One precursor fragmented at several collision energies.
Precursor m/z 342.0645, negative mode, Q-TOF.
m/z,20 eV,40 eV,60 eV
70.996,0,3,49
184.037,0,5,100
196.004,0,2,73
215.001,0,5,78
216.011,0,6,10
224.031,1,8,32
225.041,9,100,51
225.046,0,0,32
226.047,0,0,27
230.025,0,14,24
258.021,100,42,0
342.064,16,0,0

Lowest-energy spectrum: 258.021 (C11H7F3NOS-) on top. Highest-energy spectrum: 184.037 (C9H5F3N-) on top.
{"adduct": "[M-H]-", "fragments": "258.021 C11H7F3NOS-, 230.025 C10H7F3NS-, 226.047 C11H7F3NO-, 184.037 C9H5F3N-, 70.996 C3H3S-", "formula": "C13H12F3N5OS", "smiles": "Cn1nnnc1SC1CCN(c2ccc(C(F)(F)F)cc2)C1=O"}
